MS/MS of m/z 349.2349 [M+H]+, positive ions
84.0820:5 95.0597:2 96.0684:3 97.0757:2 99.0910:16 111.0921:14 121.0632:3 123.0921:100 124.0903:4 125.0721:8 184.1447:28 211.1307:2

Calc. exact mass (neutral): 348.2274
Identify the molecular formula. C17H28N6O2
Major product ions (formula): 184.1447 C9H18N3O+, 125.0721 C6H9N2O+, 123.0921 C7H11N2+, 111.0921 C6H11N2+, 99.0910 C5H11N2+
Groups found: amide; tertiary amine; urea; piperazine; pyrazole
Predicted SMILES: CCc1nn(C)cc1CNC(=O)N1CCN(CC(=O)NC2CC2)CC1
Instrument: Bruker timsTOF Pro 2
Energy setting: stepped 20/40/60 eV
CCS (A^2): 190.9
